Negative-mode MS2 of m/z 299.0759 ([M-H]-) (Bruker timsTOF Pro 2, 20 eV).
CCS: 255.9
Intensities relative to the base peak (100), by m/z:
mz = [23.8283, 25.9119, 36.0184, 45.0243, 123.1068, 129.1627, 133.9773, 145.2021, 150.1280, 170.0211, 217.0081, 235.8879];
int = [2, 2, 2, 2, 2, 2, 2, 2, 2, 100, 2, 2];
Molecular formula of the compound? C12H11F3N4O2
Structure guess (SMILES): c1(C(F)(F)F)cccc(-c2nnn(C(CC)C(=O)O)n2)c1
Name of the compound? 2-{5-[3-(trifluoromethyl)phenyl]-2H-1,2,3,4-tetrazol-2-yl}butanoic acid
